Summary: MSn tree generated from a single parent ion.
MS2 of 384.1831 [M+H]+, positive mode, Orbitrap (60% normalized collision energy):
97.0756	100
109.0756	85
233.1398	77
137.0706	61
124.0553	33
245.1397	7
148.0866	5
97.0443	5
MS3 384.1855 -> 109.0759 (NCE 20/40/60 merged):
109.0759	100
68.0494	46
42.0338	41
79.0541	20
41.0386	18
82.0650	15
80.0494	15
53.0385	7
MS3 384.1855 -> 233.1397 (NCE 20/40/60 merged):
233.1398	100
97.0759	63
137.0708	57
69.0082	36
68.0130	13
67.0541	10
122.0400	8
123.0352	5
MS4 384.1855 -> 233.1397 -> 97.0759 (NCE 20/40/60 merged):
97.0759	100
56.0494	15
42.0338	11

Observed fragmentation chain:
C20H23FN5O2+ -(C14H14FN3O2)-> C6H9N2+
C20H23FN5O2+ -(C8H6FNO)-> C12H17N4O+ -(C7H8N2O)-> C5H9N2+
formula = C20H22FN5O2
smiles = C(=O)(Cn1c(-n2nc(C)cc2C)nc(CCC)cc1=O)Nc1cccc(F)c1
